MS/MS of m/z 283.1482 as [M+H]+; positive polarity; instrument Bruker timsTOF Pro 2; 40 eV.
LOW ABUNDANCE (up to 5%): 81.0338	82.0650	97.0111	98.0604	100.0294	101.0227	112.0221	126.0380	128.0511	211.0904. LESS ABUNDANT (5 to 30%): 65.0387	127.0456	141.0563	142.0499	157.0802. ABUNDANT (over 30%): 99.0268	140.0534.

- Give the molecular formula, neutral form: C14H22N2O2S
- Compound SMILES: CCOC1CC(C(=O)NCCc2sc(C)nc2C)C1
